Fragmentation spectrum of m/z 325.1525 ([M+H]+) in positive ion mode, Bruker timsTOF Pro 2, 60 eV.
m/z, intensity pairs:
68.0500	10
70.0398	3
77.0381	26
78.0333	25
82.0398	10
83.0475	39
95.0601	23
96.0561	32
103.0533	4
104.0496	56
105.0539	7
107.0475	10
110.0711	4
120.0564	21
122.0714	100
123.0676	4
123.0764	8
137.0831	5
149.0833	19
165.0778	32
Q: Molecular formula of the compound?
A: C15H16N8O
Q: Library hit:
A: 2-(5-phenyl-2H-1,2,3,4-tetrazol-2-yl)-N-{5H,6H,7H,8H-[1,2,4]triazolo[1,5-a]pyridin-6-yl}acetamide
Q: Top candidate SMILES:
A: O=C(Cn1nnc(-c2ccccc2)n1)NC1CCc2ncnn2C1
